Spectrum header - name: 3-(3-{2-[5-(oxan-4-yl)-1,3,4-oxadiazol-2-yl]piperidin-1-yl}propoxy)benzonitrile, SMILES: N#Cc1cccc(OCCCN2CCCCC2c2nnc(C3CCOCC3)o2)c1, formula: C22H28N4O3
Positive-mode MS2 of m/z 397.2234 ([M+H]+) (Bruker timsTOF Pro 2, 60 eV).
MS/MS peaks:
70.066|0.07
82.066|0.07
83.073|0.26
96.081|0.29
97.089|0.40
98.097|1.00
102.034|0.06
104.050|0.05
110.097|0.05
124.112|0.82
132.045|0.23
243.149|0.38
